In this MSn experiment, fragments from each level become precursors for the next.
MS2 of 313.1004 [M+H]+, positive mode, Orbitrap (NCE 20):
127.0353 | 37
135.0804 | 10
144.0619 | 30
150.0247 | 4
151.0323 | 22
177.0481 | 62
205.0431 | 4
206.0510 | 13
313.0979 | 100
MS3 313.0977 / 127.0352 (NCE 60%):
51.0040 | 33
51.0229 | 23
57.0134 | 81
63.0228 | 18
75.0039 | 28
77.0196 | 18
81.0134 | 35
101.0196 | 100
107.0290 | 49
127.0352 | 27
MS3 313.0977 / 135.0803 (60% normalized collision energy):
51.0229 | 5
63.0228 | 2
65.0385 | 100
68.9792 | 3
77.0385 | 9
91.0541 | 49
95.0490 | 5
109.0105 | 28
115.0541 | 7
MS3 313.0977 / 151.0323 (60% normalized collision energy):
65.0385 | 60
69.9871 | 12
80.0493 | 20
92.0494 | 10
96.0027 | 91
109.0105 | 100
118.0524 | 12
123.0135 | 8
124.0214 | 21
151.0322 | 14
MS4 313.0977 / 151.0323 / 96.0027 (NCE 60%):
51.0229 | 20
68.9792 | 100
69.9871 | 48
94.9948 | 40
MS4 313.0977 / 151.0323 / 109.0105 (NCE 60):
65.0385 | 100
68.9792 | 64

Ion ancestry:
C17H17N2O2S+, minus C8H6N2OS gives C9H11O+
C17H17N2O2S+, minus C10H10O2 gives C7H7N2S+, minus CH2N2 gives C6H5S+
Q: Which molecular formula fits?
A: C17H16N2O2S
Q: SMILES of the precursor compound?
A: Cc1ccccc1OC(C)C(=O)Nc1nc2ccccc2s1
